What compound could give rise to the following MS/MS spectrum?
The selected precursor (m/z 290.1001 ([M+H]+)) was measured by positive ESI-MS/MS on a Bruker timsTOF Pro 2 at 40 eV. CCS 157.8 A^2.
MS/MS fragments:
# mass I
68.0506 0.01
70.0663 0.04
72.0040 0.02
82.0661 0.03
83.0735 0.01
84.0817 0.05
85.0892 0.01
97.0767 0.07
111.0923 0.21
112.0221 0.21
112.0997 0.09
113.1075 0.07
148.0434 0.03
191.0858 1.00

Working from [M+H]+: M = 290.1001 - 1.0073 = 289.0928 Da.
Of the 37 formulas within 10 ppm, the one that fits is C11H19N3O2S2 (+3.3 ppm, RDBE 4).
Fragment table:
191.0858 C7H15N2O2S+, loss of C4H5NS
148.0434 C5H10NO2S+, loss of C6H10N2S
113.1075 C6H13N2+, loss of C5H7NO2S2
112.0997 C6H12N2+, loss of C5H8NO2S2
112.0221 C5H6NS+, loss of C6H14N2O2S
111.0923 C6H11N2+, loss of C5H9NO2S2
97.0767 C5H9N2+, loss of C6H11NO2S2
84.0817 C5H10N+, loss of C6H10N2O2S2
70.0663 C4H8N+, loss of C7H12N2O2S2
Substructures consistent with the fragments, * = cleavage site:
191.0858 *CN1CCN(S(C)(=O)=O)C(C)C1
113.1075 *CN1CCN(*)C(C)C1
112.0997 *CN1CCN(*)C(C)C1
112.0221 *Cc1nc(C)cs1
Confirmed: Cc1csc(CN2CCN(S(C)(=O)=O)C(C)C2)n1 (C11H19N3O2S2).
